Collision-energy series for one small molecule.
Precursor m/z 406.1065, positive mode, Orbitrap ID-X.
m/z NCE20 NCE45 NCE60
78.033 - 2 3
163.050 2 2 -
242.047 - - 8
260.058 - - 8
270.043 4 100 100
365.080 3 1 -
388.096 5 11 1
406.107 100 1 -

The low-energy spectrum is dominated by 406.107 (C21H17ClN5O2+), the high-energy spectrum by 270.043 (C14H9ClN3O+).
Ion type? [M+H]+. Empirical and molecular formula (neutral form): C21H16ClN5O2. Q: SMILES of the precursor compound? CNC(=O)c1cc(C(=O)c2ccc3nc(Nc4ccc(Cl)cc4)[nH]c3c2)ccn1. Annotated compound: 4-{2-[(4-CHLOROPHENYL)AMINO]-1H-1,3-BENZODIAZOLE-5-CARBONYL}-N-METHYLPYRIDINE-2-CARBOXAMIDE.
